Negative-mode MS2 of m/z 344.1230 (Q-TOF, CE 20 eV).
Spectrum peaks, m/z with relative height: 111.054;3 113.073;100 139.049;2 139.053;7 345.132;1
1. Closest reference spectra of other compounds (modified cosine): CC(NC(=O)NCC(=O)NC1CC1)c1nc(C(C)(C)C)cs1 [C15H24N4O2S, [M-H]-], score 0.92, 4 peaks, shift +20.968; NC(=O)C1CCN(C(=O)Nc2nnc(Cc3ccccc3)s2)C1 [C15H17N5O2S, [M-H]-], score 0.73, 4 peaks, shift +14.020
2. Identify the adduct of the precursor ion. [M-H]-
3. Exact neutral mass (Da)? 345.1300
4. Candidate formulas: C10H24N3O8P (+0.5 ppm), C10H24FN5O3S2 (-0.5 ppm), C15H18F3N3O3 (+0.7 ppm), C18H20FN3OS (-2.4 ppm), C11H25Cl2N5O3 (-9.2 ppm); 67 CHNOPSFCl formulas within 10 ppm
5. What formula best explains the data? C15H18F3N3O3
6. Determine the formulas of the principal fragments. 113.073 C5H9N2O-; 111.054 C5H7N2O-
7. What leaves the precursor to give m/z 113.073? C10H8F3NO2
8. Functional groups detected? amide, methoxy, urea, benzene ring, trifluoromethyl
9. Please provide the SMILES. COc1ccc(CNC(=O)NCC(=O)NC2CC2)c(C(F)(F)F)c1
